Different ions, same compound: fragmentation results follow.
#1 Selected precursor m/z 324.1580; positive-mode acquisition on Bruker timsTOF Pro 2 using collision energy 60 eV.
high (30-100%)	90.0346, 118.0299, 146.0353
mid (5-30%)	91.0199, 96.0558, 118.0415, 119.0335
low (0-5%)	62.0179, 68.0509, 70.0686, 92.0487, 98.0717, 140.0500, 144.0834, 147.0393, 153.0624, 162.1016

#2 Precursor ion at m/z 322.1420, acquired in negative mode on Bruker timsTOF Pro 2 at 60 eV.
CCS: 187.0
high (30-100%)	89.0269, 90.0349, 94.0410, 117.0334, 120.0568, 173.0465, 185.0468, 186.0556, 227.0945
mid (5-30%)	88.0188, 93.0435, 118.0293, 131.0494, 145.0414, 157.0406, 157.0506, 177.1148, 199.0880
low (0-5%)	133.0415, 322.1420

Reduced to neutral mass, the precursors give 323.1507 from 324.1580 as [M+H]+, 323.1493 from 322.1420 as [M-H]-.
formula: C16H17N7O
fragments: from the [M+H]+ precursor, 146.0353 C7H4N3O+, 118.0415 C6H4N3+, 96.0558 C4H6N3+, 90.0346 C6H4N+
smiles: O=C(c1ccc2[nH]nnc2c1)N1CCC(Nc2cccnn2)CC1
